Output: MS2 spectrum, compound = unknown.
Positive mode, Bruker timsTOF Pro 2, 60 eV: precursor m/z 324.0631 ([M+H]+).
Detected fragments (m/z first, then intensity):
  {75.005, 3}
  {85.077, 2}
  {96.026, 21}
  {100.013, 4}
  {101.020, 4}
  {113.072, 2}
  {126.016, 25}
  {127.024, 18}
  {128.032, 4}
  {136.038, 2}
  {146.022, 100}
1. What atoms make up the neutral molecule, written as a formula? C11H12F3N3O3S
2. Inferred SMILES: CC1C(=O)NCCN1S(=O)(=O)c1ccc(C(F)(F)F)nc1
